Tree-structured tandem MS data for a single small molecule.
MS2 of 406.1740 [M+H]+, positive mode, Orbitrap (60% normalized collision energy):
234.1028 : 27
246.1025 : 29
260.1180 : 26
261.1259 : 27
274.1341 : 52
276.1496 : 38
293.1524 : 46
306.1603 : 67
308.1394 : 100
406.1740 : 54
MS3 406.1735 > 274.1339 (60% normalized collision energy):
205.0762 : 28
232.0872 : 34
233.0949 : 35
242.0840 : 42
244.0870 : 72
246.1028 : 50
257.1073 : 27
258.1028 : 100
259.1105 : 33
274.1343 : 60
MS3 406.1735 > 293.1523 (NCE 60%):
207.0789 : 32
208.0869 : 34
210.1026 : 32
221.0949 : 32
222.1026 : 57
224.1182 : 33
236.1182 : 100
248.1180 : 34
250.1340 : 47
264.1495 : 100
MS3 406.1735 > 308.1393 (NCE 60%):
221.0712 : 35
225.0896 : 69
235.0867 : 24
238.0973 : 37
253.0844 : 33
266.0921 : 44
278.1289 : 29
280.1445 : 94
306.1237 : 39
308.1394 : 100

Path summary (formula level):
C21H23F3N3O2+ -(C3H7F3O2)-> C18H16N3+
C21H23F3N3O2+ -(C3H5F3)-> C18H18N3O2+
- What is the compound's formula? C21H22F3N3O2
- Molecular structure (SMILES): COc1ccc(-c2c(C#N)c(N)nc3c2CCCCC3)cc1COCC(F)(F)F
